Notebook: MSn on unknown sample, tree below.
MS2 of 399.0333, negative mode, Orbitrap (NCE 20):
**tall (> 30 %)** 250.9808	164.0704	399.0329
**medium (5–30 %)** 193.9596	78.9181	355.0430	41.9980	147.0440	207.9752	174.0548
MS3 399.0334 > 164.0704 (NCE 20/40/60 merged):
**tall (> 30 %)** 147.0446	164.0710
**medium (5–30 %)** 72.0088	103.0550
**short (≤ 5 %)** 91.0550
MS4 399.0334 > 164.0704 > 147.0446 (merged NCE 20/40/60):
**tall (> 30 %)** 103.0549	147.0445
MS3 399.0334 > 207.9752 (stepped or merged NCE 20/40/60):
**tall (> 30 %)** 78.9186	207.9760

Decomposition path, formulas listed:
C19H16BrN2O3- -(C10H6BrNO)-> C9H10NO2- -(H3N)-> C9H7O2-
C19H16BrN2O3- -(C10H9NO3)-> C9H7BrN-
PRECURSOR_TYPE: [M-H]-
Provide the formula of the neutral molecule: C19H17BrN2O3
Identify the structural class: Organic acids and derivatives > Carboxylic acids and derivatives > Amino acids, peptides, and analogues
Structure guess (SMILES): O=C(Cn1ccc2c(Br)cccc21)NC(Cc1ccccc1)C(=O)O
